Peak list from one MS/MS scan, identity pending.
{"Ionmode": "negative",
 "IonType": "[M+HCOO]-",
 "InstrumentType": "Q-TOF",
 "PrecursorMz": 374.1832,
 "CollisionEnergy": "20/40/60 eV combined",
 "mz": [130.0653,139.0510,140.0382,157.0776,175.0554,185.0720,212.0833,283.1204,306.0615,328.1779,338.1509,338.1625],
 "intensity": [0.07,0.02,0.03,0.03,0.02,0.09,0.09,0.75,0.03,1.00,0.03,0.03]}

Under [M+HCOO]-, neutral M equals 374.1832 - 44.9982 = 329.1850 Da.
Candidates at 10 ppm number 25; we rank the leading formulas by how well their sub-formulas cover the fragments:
C17H23N5O2 -0.5 ppm, 92%
C9H27N7O4S +1.4 ppm, 86%
C9H25ClFN9O -1.4 ppm, 85%
C17H23N5O2 (-0.5 ppm, RDBE 9) gives the best fit to the product ions.
Product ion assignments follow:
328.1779 C17H22N5O2-, loss of formic acid from the adduct (CH2O2)
283.1204 C15H15N4O2-, loss of C3H9NO2
212.0833 C12H10N3O-, loss of C6H14N2O3
185.0720 C11H9N2O-, loss of C7H15N3O3
Everything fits (2S)-N,N-dimethyl-2-[({[3-(1-methyl-1H-pyrazol-4-yl)phenyl]methyl}carbamoyl)amino]propanamide, C17H23N5O2, SMILES CC(NC(=O)NCc1cccc(-c2cnn(C)c2)c1)C(=O)N(C)C.
